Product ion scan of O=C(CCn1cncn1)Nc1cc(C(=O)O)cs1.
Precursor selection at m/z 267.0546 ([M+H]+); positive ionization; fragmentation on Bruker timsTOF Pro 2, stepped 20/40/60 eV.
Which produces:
267.0552:31 249.0446:32 198.0225:100 180.0118:25 169.9912:19 156.0119:9 141.9963:78 126.0014:10 124.0511:35 123.9857:88 80.0138:10 70.0408:19
